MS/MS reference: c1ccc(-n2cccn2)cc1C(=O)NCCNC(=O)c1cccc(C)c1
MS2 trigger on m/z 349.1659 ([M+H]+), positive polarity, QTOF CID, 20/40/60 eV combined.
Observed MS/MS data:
dominant: [91.055 [C7H7+]; 119.050 [C8H7O+]; 171.056 [C10H7N2O+]; 213.114 [C12H13N4+]; 214.101]
intermediate: [143.061 [C9H7N2+]; 161.108 [C10H13N2+]; 349.167 [C20H21N4O2+]]
